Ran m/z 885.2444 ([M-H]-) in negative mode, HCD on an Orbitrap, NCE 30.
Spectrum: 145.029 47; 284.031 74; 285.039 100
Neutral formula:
C42H46O21
Peak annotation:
145.029 C9H5O2-
NP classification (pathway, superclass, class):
Shikimates and Phenylpropanoids; Flavonoids; Flavonols
Substructures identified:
ester; phenol; alcohol; glycoside; benzene ring
Assigned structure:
C1(OCC2OC(Oc3c(-c4ccc(O)cc4)oc4cc(OC5OC(C)C(O)C(O)C5O)cc(O)c4c3=O)C(O)C(O)C2OC(=O)C=Cc2ccc(O)cc2)OC(C)C(O)C(O)C1O
Which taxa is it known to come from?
Eustoma exaltatum
